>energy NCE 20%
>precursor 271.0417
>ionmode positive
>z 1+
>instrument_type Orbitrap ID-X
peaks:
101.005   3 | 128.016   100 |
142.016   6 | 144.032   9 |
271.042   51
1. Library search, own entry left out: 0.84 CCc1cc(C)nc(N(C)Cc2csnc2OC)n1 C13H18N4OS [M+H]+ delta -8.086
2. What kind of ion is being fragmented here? [M+H]+
3. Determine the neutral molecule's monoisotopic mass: 270.0342
4. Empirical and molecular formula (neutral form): C10H11ClN4OS
5. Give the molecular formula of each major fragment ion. 144.032 C5H7ClN3+, 142.016 C5H5ClN3+, 128.016 C5H6NOS+
6. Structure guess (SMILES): COc1nscc1CN(C)c1ncncc1Cl
